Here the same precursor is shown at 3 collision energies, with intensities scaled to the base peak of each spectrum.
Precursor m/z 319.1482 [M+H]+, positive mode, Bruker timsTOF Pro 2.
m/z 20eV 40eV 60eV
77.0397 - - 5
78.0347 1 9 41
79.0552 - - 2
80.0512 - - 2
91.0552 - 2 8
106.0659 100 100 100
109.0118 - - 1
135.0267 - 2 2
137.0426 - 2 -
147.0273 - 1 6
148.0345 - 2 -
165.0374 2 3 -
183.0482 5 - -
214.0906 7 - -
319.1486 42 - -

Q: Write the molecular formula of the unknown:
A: C17H22N2O2S
Q: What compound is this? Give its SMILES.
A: c1ccc(C(C)N(C)S(=O)(=O)c2ccccc2C(C)C)nc1
